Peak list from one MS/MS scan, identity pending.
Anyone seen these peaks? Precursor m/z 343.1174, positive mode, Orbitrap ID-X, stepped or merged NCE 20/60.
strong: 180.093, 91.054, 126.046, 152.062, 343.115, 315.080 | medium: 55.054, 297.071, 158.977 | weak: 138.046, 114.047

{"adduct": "[M+H]+", "formula": "C15H14F4N4O", "groups": "aniline nitrogen; pyridine; pyrrolidine; pyrimidine; trifluoromethyl; aryl fluoride", "smiles": "Fc1cnc(N2CCC(COc3cccc(C(F)(F)F)n3)C2)nc1"}
